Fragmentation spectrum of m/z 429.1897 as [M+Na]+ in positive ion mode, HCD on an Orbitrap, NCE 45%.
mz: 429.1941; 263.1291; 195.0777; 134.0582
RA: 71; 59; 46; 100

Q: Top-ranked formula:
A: C23H26N4O3
Q: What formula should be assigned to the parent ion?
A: C23H26N4NaO3+
Q: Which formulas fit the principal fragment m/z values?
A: 263.1291 C16H15N4+, 134.0582 C6H9NNaO+
Q: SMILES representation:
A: COc1ccccc1OCC(=O)N1CC2CN(c3nc4ccccc4n3C)CC2C1
